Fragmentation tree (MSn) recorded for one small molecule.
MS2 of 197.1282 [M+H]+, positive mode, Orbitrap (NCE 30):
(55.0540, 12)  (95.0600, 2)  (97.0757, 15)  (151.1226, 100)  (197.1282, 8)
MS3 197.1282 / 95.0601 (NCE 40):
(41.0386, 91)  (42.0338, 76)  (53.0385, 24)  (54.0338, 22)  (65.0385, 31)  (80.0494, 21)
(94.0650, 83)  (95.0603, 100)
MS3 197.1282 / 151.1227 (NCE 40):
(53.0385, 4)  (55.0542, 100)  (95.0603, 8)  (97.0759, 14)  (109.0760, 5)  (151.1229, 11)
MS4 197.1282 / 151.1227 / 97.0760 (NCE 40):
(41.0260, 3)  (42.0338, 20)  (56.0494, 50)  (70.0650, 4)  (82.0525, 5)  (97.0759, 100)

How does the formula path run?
C10H17N2O2+, minus C5H10O2 gives C5H7N2+
C10H17N2O2+, minus CH2O2 gives C9H15N2+, minus C4H6 gives C5H9N2+
formula: C10H16N2O2
smiles: Cc1cc(C)n(C(C(=O)O)C(C)C)n1
